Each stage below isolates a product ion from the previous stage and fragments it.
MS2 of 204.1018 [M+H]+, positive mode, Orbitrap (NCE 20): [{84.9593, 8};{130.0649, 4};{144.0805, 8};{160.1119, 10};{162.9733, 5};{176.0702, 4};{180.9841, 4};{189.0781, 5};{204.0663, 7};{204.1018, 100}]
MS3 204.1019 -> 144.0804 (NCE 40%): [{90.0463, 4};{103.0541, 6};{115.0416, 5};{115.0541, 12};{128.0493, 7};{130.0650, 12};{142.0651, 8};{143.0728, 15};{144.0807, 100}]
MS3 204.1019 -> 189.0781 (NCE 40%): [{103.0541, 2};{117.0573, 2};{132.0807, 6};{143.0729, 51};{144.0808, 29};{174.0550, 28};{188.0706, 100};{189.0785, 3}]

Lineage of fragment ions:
C12H14NO2+ -(C2H4O2)-> C10H10N+
C12H14NO2+ -(CH3)-> C11H11NO2+
Based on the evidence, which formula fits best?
C12H13NO2
Can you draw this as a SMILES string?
c12[nH]cc(CC(=O)O)c1cccc2CC
